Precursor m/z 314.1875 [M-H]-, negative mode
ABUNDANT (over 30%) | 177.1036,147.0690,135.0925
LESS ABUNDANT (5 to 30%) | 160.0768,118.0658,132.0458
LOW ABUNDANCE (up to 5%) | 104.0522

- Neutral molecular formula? C18H25N3O2
- What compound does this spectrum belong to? N-[4-(2-{[(dicyclopropylmethyl)carbamoyl]amino}ethyl)phenyl]acetamide
- Canonical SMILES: CC(=O)Nc1ccc(CCNC(=O)NC(C2CC2)C2CC2)cc1
- MS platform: Bruker timsTOF Pro 2
- CE: 40 eV
- CCS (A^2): 174.7
